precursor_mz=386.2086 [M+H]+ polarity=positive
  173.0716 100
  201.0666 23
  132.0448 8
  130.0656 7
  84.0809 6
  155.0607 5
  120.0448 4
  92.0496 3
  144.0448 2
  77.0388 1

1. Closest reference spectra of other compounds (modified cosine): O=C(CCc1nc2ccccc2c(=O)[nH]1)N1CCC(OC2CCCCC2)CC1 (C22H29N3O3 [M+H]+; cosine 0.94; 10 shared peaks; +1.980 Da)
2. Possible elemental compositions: C12H29FN7O4P (+2.7 ppm), C15H29F2N3O6 (-2.9 ppm), C21H27N3O4 (+3.0 ppm), C14H32N3O7P (+9.2 ppm), C19H26F3N3O2 (+9.4 ppm); 60 CHNOPSFCl formulas within 10 ppm
3. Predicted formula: C21H27N3O4
4. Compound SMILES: O=C(CCc1nc2ccccc2c(=O)[nH]1)N1CCC(OCC2CCCO2)CC1
5. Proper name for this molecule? 2-(3-oxo-3-{4-[(oxolan-2-yl)methoxy]piperidin-1-yl}propyl)-3,4-dihydroquinazolin-4-one
6. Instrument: Bruker timsTOF Pro 2
7. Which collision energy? 60 eV
8. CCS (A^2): 186.0
